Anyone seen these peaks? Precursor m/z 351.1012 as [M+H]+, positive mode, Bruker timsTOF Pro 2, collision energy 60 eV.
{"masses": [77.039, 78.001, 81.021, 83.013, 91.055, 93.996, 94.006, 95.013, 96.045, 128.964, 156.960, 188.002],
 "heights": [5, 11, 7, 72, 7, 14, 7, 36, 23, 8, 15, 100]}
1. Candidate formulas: C16H18N2O5S (+0.8 ppm), C17H20ClN2O2P (-3.3 ppm), C10H20F2N2O7S (-5.7 ppm), C16H15FN2O6 (+7.2 ppm); 111 CHNOPSFCl formulas within 10 ppm
2. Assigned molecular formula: C16H18N2O5S
3. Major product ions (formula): 188.002 C6H6NO4S+, 156.960 C5HO4S+, 95.013 C5H3O2+
4. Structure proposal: CNS(=O)(=O)c1cc(C(=O)Nc2ccccc2OCC2CC2)co1
5. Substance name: N-[2-(cyclopropylmethoxy)phenyl]-5-(methylsulfamoyl)furan-3-carboxamide
